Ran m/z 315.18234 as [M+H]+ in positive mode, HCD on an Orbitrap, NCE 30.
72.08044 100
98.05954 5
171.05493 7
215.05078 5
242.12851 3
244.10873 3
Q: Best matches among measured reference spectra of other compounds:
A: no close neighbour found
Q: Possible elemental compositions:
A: C14H23FN4O3 (-1.1 ppm), C17H22N4O2 (+2.5 ppm), C15H27N2O3P (-2.8 ppm), C9H26N6O4S (+4.6 ppm); 14 CHNOPSFCl formulas within 5 ppm
Q: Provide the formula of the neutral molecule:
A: C17H22N4O2
Q: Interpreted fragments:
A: 171.05493 C10H7N2O+, 72.08044 C4H10N+
Q: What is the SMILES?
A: CN(C)C(=O)Cn1ccc2cc(NC(=O)N3CCCC3)ccc21
